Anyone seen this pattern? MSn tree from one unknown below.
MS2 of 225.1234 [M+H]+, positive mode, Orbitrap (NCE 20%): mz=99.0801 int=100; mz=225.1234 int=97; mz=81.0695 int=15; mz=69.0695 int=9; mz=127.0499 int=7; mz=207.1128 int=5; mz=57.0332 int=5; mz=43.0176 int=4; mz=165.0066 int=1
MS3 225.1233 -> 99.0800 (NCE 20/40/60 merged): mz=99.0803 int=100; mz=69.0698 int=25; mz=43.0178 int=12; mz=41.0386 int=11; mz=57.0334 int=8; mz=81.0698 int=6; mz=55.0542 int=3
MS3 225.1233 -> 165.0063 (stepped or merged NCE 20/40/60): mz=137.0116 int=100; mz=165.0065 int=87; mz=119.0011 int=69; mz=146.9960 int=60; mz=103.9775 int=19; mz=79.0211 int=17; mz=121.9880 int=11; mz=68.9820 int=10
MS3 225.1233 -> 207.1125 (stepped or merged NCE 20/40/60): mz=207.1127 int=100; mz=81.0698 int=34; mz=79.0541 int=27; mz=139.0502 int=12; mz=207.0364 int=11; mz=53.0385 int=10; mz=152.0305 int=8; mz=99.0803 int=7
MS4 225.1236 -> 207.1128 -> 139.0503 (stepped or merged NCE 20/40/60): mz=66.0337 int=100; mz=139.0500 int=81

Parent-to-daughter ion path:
C11H17N2O3+ -(C5H6N2O2)-> C6H11O+
C11H17N2O3+ -(H2O)-> C11H15N2O2+ -(C5H8)-> C6H7N2O2+
Question: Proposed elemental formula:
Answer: C11H16N2O3
Question: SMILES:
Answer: Cc1c(C(=O)O)cnn1CC1CCOCC1
